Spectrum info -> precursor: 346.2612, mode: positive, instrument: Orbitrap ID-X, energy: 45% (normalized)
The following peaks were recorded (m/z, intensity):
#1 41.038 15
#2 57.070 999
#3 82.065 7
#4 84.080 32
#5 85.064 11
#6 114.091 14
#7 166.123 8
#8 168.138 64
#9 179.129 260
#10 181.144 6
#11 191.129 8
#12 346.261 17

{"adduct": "[M+H]+", "formula": "C19H31N5O", "smiles": "CN(C)c1cc(N(C2CC2)C2CCN(C(=O)C(C)(C)C)CC2)ncn1"}
